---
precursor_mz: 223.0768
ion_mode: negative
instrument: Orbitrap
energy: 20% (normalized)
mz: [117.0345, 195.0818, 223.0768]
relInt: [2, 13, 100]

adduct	[M-H]-
neutral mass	224.0837
formula	C15H12O2
neutral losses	CO (carbon monoxide) to 195.0818
np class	Shikimates and Phenylpropanoids / Flavonoids
name	2'-Hydroxychalcone
smiles	O=C(C=Cc1ccccc1)c1ccccc1O
reported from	Cryptocarya concinna
